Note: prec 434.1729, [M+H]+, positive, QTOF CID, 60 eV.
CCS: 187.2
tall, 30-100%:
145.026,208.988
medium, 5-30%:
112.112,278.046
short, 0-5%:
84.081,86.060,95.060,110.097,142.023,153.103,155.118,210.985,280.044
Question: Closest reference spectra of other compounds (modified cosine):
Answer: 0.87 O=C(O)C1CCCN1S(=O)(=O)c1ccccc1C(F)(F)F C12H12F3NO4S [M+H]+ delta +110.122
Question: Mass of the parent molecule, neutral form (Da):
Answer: 433.1647
Question: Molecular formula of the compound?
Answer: C19H26F3N3O3S
Question: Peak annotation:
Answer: 278.046 C11H11F3NO2S+; 208.988 C7H4F3O2S+; 155.118 C8H15N2O+; 145.026 C7H4F3+; 112.112 C7H14N+; 86.060 C4H8NO+; 84.081 C5H10N+
Question: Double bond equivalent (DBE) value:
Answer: 7
Question: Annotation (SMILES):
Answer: CC(CN1CCCC1)NC(=O)C1CCCN1S(=O)(=O)c1ccccc1C(F)(F)F
